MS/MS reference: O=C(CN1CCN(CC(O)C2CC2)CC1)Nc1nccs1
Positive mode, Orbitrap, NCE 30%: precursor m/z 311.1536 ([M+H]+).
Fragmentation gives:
mz 183.1493 intens 100 <C10H19N2O+>, mz 165.1388 intens 37 <C10H17N2+>, mz 311.1538 intens 12 <C14H23N4O2S+>, mz 193.1337 intens 11 <C11H17N2O+>, mz 293.1434 intens 9 <C14H21N4OS+>, mz 211.1445 intens 7 <C11H19N2O2+>, mz 152.1310 intens 5 <C9H16N2+>, mz 97.0761 intens 3 <C5H9N2+>, mz 101.0169 intens 2 <C3H5N2S+>, mz 98.0839 intens 2 <C5H10N2+>
